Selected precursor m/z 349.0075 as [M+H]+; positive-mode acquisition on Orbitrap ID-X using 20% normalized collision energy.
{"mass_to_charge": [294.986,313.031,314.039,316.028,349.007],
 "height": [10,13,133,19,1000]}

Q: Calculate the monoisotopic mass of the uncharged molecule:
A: 348.0003
Q: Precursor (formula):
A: C15H11Cl2N4S+
Q: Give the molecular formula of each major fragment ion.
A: 314.039 C15H11ClN4S+
Q: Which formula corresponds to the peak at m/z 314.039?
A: C15H11ClN4S+
Q: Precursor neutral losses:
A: Cl (a chlorine radical) to 314.039
Q: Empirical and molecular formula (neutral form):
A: C15H10Cl2N4S
Q: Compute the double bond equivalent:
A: 12
Q: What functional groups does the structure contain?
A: benzene ring, thiophene, aryl chloride
Q: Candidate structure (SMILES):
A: Cc1nnc2n1-c1sc(Cl)cc1C(c1ccccc1Cl)=NC2
